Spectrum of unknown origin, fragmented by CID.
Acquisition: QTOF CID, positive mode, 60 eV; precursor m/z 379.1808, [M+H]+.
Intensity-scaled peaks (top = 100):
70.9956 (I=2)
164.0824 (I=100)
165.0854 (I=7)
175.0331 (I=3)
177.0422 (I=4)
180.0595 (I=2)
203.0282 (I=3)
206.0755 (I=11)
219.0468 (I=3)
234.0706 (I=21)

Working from [M+H]+: M = 379.1808 - 1.0073 = 378.1735 Da.
The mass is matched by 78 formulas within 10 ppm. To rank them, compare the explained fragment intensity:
C15H27FN4O4S -0.5 ppm, 98%
C18H26N4O3S +2.5 ppm, 96%
C13H29F2N2O6P +1.0 ppm, 95%
C13H21F3N8O2 -1.1 ppm, 95%
C12H25F3N4O6 +2.4 ppm, 95%
Coverage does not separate C18H26N4O3S from C15H27FN4O4S; the formula is C18H26N4O3S (+2.5 ppm, RDBE 8).
Main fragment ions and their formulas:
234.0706 C11H12N3OS+, loss of C7H15NO2
206.0755 C10H12N3S+, loss of C8H15NO3
203.0282 C10H7N2OS+, loss of C8H20N2O2
175.0331 C9H7N2S+, loss of C9H20N2O3
Result: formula C18H26N4O3S, SMILES Cc1nn(C)c(=O)c(-c2nc(CN(C)C3(CO)CCOCC3)cs2)c1C
